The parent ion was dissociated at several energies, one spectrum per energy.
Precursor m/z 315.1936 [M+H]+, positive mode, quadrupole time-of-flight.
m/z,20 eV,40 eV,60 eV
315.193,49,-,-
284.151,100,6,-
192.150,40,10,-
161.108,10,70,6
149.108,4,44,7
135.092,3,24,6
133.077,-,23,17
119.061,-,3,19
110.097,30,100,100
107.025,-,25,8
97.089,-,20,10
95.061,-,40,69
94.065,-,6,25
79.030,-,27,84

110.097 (C7H12N+) becomes the base peak at high energy, while 284.151 (C15H18N5O+) holds that role at low energy.
1. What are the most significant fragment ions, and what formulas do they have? 284.151 C15H18N5O+; 192.150 C11H18N3+; 161.108 C10H13N2+; 149.108 C9H13N2+; 135.092 C8H11N2+; 133.077 C8H9N2+; 119.061 C7H7N2+; 110.097 C7H12N+
2. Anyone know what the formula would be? C16H22N6O
3. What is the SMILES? CN1CCCC(CNC(=O)c2cnccn2)C1c1ccnn1C
